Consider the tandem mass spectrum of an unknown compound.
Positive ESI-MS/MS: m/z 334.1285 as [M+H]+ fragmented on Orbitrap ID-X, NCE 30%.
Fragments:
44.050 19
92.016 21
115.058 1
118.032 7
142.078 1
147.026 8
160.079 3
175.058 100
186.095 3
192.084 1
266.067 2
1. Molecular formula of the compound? C18H23NOS2
2. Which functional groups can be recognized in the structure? amide; thioether; benzene ring; thiophene
3. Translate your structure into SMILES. CC(Cc1csc2ccccc12)NC(=O)CSC1CCCC1
